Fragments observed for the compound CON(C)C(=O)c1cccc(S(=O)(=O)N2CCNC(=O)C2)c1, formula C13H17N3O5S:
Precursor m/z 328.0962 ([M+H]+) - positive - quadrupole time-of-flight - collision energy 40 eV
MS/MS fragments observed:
major (over 30%): 105.0338 [C7H5O+], 121.0288, 168.9961 [C7H5O3S+]
moderate (5 to 30%): 77.0390 [C6H5+], 93.0336, 99.0555 [C4H7N2O+], 104.0260, 120.0207, 267.0436 [C11H11N2O4S+]
minor (up to 5%): 133.0526 [C8H7NO+], 164.0708 [C9H10NO2+], 191.0827
CCS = 166.8
